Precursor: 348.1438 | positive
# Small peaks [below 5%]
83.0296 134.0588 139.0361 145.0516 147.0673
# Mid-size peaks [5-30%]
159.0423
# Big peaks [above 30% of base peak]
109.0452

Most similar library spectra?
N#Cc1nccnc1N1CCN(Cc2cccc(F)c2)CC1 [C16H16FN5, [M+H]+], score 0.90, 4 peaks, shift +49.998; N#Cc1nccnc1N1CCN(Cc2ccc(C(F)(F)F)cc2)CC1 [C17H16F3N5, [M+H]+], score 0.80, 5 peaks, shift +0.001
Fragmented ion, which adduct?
[M+H]+
Which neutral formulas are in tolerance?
C17H16F3N5 (+2.1 ppm), C15H22FNO7 (-4.3 ppm), C16H26FNO2S2 (-6.8 ppm); 65 CHNOPSFCl formulas within 10 ppm
Elemental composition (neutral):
C17H16F3N5
Major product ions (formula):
159.0423 C8H6F3+; 147.0673 C7H7N4+
Which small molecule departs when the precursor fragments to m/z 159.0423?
C9H11N5
Predicted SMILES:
N#Cc1nccnc1N1CCN(C(c2ccccc2)C(F)(F)F)CC1
Common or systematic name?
3-[4-(2,2,2-trifluoro-1-phenylethyl)piperazin-1-yl]pyrazine-2-carbonitrile
Instrument:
Bruker timsTOF Pro 2
CE:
60 eV
Collision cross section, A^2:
175.9
